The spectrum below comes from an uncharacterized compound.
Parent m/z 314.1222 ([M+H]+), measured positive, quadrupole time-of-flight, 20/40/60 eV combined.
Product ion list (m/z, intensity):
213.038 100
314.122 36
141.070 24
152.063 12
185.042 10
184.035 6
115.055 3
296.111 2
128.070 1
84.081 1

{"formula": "C18H19NO2S", "smiles": "O=C(c1cc2c(s1)-c1ccccc1CC2)N1CCC(O)CC1"}
